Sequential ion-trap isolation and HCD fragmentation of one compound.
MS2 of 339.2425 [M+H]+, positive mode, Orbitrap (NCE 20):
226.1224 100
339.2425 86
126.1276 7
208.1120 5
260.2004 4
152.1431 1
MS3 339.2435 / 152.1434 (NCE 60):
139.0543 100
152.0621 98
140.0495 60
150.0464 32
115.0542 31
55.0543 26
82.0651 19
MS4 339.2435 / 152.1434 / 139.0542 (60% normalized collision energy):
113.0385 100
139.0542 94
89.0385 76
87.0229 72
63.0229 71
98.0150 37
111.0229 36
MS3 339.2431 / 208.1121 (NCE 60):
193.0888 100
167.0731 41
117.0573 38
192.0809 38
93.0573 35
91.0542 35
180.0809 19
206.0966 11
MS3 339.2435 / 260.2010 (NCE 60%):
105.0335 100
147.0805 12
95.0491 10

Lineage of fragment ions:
C22H31N2O+, minus C12H13NO gives C10H18N+
C22H31N2O+, minus C7H17NO gives C15H14N+
C22H31N2O+, minus C5H5N gives C17H26NO+
Formula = C22H30N2O
Smiles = CC1CCCC(C)N1CCCC(O)(c1ccccc1)c1ccccn1
Name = Pirmenol
